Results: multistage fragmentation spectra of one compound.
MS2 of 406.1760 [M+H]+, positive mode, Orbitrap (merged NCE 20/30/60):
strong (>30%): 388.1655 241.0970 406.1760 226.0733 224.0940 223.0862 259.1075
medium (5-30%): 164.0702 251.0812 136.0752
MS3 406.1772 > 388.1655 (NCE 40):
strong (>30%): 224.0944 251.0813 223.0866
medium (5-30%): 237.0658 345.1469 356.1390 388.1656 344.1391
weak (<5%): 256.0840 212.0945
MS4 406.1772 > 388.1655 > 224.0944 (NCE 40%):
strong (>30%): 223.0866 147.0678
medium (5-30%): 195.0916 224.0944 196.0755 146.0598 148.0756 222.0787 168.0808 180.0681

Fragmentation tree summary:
C23H24N3O4+ -(H2O)-> C23H22N3O3+ -(C9H10NO2)-> C14H12N2O+
1. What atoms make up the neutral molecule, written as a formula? C23H23N3O4
2. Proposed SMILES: O=C(Nc1cc(C)ccc1OC)c1ccc(C(=O)Nc2cc(C)ccc2OC)nc1
3. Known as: N,N'-bis(2-methoxy-5-methylphenyl)pyridine-2,5-dicarboxamide
